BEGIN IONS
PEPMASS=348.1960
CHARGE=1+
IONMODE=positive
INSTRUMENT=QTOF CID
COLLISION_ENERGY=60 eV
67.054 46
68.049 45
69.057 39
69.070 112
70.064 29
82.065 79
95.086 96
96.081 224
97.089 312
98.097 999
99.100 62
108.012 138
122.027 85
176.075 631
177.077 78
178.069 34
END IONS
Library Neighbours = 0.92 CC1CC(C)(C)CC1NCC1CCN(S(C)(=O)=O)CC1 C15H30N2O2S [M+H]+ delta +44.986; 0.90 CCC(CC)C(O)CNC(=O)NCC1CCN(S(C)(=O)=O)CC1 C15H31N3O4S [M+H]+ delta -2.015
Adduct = [M+H]+
Formula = C15H29N3O4S
Fragments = 176.075 C7H14NO2S+, 98.097 C6H12N+, 97.089 C6H11N+
Smiles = C1CC(NC(=O)NCC2CCN(S(C)(=O)=O)CC2)CCC1CO
Name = 3-[(1-methanesulfonylpiperidin-4-yl)methyl]-1-[(1r,4r)-4-(hydroxymethyl)cyclohexyl]urea
